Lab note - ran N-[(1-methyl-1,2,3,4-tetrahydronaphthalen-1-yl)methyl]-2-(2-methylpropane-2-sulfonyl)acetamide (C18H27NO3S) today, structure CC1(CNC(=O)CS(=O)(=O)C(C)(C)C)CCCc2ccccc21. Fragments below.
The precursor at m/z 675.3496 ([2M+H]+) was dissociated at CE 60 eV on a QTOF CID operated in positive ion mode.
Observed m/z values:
# strong [over 30%]
117.070 [C9H9+]; 159.118 [C12H15+]
# medium [5 to 30%]
143.086 [C11H11+]; 145.102 [C11H13+]; 157.105; 175.077; 202.125 [C10H20NOS+]; 218.154 [C14H20NO+]; 264.105 [C14H18NO2S+]; 282.116 [C14H20NO3S+]
# weak [up to 5%]
105.998; 158.107
CCS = 259.4
